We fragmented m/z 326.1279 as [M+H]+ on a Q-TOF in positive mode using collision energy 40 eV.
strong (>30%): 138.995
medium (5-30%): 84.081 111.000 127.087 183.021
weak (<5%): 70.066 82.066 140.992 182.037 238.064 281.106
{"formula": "C15H20ClN3O3", "smiles": "CN(CC(N)=O)CC1CN(C(=O)c2cccc(Cl)c2)CCO1", "name": "2-({[4-(3-chlorobenzoyl)morpholin-2-yl]methyl}(methyl)amino)acetamide"}
